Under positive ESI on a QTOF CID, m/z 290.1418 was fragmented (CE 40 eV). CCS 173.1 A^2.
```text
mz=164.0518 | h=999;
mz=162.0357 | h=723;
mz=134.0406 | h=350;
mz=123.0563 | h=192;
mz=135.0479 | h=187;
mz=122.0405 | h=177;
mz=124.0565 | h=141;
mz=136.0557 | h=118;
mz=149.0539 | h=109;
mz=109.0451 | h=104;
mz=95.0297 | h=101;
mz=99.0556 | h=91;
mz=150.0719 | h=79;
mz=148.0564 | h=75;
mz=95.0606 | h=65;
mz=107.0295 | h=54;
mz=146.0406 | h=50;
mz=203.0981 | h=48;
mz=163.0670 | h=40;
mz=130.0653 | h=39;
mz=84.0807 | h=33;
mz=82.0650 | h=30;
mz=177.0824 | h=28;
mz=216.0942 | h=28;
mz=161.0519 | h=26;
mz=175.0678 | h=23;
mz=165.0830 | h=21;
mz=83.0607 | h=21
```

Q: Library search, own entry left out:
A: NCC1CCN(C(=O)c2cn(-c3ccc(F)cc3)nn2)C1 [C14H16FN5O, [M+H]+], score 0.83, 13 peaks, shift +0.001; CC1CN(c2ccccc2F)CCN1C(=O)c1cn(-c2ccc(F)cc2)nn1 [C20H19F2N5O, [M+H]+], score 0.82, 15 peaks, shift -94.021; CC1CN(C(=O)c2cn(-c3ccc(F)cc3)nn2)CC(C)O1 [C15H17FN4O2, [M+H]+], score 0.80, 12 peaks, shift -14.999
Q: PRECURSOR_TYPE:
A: [M+H]+
Q: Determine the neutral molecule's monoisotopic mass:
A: 289.1339
Q: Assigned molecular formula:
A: C14H16FN5O
Q: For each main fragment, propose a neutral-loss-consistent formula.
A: 109.0451 C7H6F+; 99.0556 C4H7N2O+; 95.0606 C5H7N2+; 95.0297 C6H4F+; 84.0807 C5H10N+
Q: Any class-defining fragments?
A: 109.0451 = fluorobenzyl
Q: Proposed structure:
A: CN(C(=O)c1cn(-c2ccc(F)cc2)nn1)C1CCNC1
